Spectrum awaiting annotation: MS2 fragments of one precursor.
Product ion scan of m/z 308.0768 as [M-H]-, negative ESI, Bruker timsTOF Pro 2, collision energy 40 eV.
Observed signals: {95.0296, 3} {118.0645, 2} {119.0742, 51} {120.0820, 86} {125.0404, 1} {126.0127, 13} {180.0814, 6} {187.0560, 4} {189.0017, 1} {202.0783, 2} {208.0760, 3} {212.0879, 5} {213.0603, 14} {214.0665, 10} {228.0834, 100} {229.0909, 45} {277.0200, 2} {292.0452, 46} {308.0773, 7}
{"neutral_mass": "309.0835", "precursor_ion": "C15H15FNO3S-", "formula": "C15H16FNO3S", "rdbe": "8", "smiles": "CCc1ccc(NS(=O)(=O)c2cc(F)ccc2OC)cc1", "name": "N-(4-ethylphenyl)-5-fluoro-2-methoxybenzene-1-sulfonamide"}
